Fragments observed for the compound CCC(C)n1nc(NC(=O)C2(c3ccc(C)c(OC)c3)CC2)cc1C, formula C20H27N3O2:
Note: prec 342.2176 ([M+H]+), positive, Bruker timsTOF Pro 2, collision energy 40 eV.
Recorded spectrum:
strong (>30%): 161.097 [C11H13O+]
medium (5-30%): 105.070 [C8H9+] 131.086 [C10H11+] 146.073 [C8H8N3+] 241.134 253.121 268.145 [C16H18N3O+] 286.155 [C16H20N3O2+]
Collision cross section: 192.5
